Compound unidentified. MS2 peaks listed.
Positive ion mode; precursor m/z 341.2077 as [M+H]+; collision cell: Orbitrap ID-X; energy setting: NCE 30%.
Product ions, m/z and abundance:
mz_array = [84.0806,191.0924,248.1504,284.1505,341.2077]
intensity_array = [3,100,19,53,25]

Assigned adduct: [M+H]+. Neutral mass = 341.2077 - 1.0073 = 340.2004 Da.
18 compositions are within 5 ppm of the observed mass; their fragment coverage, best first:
C18H32N2S2 -0.8 ppm, 100%
C18H24N6O -2.2 ppm, 100%
C15H33FN2OS2 -4.1 ppm, 100%
C10H26ClFN10 -3.0 ppm, 43%
Tie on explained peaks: C18H24N6O vs C18H32N2S2. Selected C18H24N6O at -2.2 ppm, RDBE 10.
Working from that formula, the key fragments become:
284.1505 C15H18N5O+, loss of C3H7N
248.1504 C12H18N5O+, loss of C6H7N
191.0924 C9H11N4O+, loss of C9H14N2
Fragments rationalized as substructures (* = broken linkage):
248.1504 *C(=O)Nc1c(C)nc(N2CCN(C)CC2)nc1C
The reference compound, Cc1nc(N2CCN(C)CC2)nc(C)c1NC(=O)Nc1ccccc1, has the formula C18H24N6O.
